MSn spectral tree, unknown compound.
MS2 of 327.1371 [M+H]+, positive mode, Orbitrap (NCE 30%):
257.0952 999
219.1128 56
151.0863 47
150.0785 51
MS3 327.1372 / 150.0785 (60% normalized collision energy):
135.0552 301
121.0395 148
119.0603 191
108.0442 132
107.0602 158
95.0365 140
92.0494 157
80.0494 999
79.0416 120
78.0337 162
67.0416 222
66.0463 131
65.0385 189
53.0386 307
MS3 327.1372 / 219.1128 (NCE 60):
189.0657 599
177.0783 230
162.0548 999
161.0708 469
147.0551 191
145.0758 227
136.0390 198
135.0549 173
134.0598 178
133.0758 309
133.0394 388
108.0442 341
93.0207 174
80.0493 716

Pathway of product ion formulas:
C15H23N2O4S+, minus C7H13O3S gives C8H10N2O+
C15H23N2O4S+, minus C3H8O2S gives C12H15N2O2+
Formula	C15H22N2O4S
Smiles	N(c1ccc2c(c1)OCC(C)(C)C(=O)N2C)S(=O)(=O)C(C)C
